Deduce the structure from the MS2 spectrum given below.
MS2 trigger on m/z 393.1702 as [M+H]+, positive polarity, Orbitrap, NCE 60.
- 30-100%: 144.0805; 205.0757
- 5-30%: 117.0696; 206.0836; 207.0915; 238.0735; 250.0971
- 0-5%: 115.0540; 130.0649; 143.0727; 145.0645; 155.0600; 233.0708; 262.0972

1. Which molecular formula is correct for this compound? C25H20N4O
2. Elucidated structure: O=C(NCCc1c[nH]c2ccccc12)c1cc(-c2ccccn2)nc2ccccc12
